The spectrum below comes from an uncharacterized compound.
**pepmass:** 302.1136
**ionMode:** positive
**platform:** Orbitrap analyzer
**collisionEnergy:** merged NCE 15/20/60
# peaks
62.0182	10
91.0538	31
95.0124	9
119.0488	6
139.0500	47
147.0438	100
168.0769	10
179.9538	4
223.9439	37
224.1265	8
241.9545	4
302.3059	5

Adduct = [M+H]+
Neutral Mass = 301.1063
Precursor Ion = C15H16N3O4+
Fragments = 168.0769 C7H10N3O2+; 147.0438 C9H7O2+; 139.0500 C6H7N2O2+; 119.0488 C8H7O+; 91.0538 C7H7+
Formula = C15H15N3O4
Rdbe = 10
Groups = amide; methoxy; furan; pyrazole
Smiles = COc1nn(C)cc1C(=O)NCc1ccc(-c2ccco2)o1
